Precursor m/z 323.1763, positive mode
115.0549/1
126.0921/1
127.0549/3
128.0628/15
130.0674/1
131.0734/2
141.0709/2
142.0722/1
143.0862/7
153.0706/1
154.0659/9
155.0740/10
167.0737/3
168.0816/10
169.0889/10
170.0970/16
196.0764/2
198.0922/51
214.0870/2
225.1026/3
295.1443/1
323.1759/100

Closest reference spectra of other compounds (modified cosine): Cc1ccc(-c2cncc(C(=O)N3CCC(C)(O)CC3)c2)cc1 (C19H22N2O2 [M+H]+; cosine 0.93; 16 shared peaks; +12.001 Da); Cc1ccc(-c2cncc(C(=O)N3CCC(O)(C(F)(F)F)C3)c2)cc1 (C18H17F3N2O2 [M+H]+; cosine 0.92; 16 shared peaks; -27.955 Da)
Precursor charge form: [M+H]+
Assigned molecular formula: C20H22N2O2
SMILES: Cc1ccc(-c2cncc(C(=O)N3CCC(O)(C4CC4)C3)c2)cc1
State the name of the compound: 3-cyclopropyl-1-[5-(4-methylphenyl)pyridine-3-carbonyl]pyrrolidin-3-ol
MS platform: Bruker timsTOF Pro 2
Collision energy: stepped 20/40/60 eV
Collision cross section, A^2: 188.7
